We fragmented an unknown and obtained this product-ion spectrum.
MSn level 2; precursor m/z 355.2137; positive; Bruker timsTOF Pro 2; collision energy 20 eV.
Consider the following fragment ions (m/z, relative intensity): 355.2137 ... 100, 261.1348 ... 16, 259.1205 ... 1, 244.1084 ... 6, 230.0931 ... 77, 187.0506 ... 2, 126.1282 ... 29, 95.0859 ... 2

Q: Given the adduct [M+H]+, what is the neutral mass? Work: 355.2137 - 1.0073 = 354.2064 Da.
Of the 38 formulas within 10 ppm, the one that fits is C20H26N4O2 (+2.4 ppm, RDBE 10).
MS2 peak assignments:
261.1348 C13H17N4O2+, loss of C7H10
244.1084 C13H14N3O2+, loss of C7H13N
230.0931 C12H12N3O2+, loss of C8H15N
126.1282 C8H16N+, loss of C12H11N3O2
Spectrum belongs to 4-methyl-1-[4-(5-methyl-1,3,4-oxadiazol-2-yl)benzoyl]-1,4-diazaspiro[5.5]undecane (C20H26N4O2); structure given as Cc1nnc(-c2ccc(C(=O)N3CCN(C)CC34CCCCC4)cc2)o1.
